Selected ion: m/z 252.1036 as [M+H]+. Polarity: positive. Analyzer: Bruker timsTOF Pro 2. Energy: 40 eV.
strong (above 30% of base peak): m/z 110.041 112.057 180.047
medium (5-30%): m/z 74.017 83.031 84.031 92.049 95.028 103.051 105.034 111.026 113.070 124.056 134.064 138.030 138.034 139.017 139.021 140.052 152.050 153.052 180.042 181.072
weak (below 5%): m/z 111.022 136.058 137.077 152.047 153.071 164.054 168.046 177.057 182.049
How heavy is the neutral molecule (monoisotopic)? 251.0958. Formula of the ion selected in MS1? C13H15FNO3+. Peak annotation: 180.047 C9H7FNO2+; 112.057 C6H7FN+; 110.041 C6H5FN+. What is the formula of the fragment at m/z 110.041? C6H5FN+. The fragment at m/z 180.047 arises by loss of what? C4H8O. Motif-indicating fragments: 105.034 = benzoyl. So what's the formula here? C13H14FNO3. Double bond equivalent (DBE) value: 7. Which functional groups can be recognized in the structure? ester; amide; benzene ring; aryl fluoride. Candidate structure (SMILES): c1cc(NC(C)=O)cc(C(=O)OCC2CC2)c1F.
